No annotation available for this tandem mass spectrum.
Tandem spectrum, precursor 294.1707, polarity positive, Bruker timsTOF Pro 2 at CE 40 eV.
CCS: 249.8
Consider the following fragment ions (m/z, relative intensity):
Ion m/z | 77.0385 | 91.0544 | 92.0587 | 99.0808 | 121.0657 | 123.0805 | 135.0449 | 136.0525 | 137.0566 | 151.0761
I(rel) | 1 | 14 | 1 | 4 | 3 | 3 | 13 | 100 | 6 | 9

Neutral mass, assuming [M+H]+: 294.1707 - 1.0073 = 293.1634 Da.
The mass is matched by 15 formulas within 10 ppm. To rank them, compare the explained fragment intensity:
C16H23NO4 +2.4 ppm, 95%
C10H24N5O3P +6.0 ppm, 71%
C9H20FN7O3 +7.7 ppm, 71%
C11H21F2N5O2 -9.9 ppm, 71%
C14H20FN5O -6.0 ppm, 16%
Selected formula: C16H23NO4 (error +2.4 ppm, RDBE 6).
How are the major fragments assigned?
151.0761 C9H11O2+, loss of C7H13NO2
136.0525 C8H8O2+, loss of C8H16NO2
135.0449 C8H7O2+, loss of C8H17NO2
99.0808 C6H11O+, loss of C10H13NO3
91.0544 C7H7+, loss of C9H17NO4; benzyl/tropylium
In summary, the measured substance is COc1cccc(CNC(=O)C2CCCOC2C)c1OC, of composition C16H23NO4.
